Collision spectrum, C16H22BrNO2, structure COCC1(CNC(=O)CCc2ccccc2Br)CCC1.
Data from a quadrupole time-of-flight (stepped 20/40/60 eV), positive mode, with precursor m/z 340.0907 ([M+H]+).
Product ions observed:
79.055; 0.13 / 81.071; 0.34 / 98.097; 1.00 / 104.063; 0.53 / 168.965; 0.27 / 182.981; 0.63 / 308.065; 0.33 / 340.091; 0.19
CCS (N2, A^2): 166.2
